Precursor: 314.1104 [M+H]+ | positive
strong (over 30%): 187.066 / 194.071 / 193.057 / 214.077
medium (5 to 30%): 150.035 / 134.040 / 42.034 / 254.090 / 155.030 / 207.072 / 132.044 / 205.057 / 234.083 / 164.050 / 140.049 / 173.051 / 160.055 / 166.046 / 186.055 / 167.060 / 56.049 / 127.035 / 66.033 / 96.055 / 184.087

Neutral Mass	313.1038
Formula	C14H14F3N3O2
Fragments	254.090 C12H11F3N3+, 234.083 C12H10F2N3+, 194.071 C12H8N3+, 166.046 C9H6F2N+, 155.030 C8H5F2O+, 132.044 C8H6NO+, 127.035 C7H5F2+, 42.034 C2H4N+
Smiles	COC(C(=O)Nc1cnn(C)c1)c1ccccc1C(F)(F)F
Instrument	Orbitrap ID-X
Collision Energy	NCE 60%
